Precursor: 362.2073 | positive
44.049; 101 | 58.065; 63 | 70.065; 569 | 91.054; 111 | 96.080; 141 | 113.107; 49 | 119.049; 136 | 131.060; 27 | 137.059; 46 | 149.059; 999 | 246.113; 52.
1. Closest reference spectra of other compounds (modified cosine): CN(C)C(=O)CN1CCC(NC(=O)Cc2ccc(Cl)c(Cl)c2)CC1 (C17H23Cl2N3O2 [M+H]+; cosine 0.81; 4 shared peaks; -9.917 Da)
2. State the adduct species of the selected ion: [M+H]+
3. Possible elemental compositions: C19H27N3O4 (-0.4 ppm), C10H29FN7O4P (-0.7 ppm), C19H33ClFNS (-1.7 ppm), C16H28FN3O5 (-3.5 ppm), C19H30ClF2NO (+4.5 ppm); 22 CHNOPSFCl formulas within 5 ppm
4. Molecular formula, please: C19H27N3O4
5. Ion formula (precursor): C19H28N3O4+
6. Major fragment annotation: 246.113 C14H16NO3+; 149.059 C9H9O2+; 119.049 C8H7O+; 96.080 C6H10N+; 91.054 C7H7+; 70.065 C4H8N+; 58.065 C3H8N+; 44.049 C2H6N+
7. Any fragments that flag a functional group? 91.054 = benzyl/tropylium
8. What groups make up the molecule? amide, tertiary amine, benzene ring, piperidine
9. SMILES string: CC(C(=O)NC1CCN(CC(=O)N(C)C)CC1)c1ccc2c(c1)OCO2
10. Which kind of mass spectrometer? Orbitrap ID-X
11. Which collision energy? NCE 60
